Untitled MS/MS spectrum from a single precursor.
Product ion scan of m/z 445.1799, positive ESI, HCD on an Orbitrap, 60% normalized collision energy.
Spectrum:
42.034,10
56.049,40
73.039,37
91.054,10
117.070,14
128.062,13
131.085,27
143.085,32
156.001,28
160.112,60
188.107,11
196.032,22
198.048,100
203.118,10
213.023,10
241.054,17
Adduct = [M+H]+
Neutral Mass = 444.1728
Precursor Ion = C23H27ClFN4O2+
Fragments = 198.048 C10H10ClFN+, 160.112 C11H14N+, 143.085 C11H11+, 73.039 C2H5N2O+, 56.049 C3H6N+
Formula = C23H26ClFN4O2
Rdbe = 12
Groups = amide, aniline nitrogen, urea, benzene ring, piperidine, pyrrolidine, aryl fluoride
Smiles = NC(=O)C1(c2ccccc2)CCN(C(=O)NC2CCN(c3ccc(Cl)c(F)c3)C2)CC1
